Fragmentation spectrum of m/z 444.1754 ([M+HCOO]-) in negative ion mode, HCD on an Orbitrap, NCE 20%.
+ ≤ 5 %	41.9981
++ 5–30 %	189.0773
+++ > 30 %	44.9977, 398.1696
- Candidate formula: C19H24F3N3O3
- Precursor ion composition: C20H25F3N3O5-
- Notes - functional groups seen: amide, benzene ring, piperidine, trifluoromethyl
- Identify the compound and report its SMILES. CC(C)N(CC(N)=O)C(=O)C1CCN(C(=O)c2ccc(C(F)(F)F)cc2)CC1
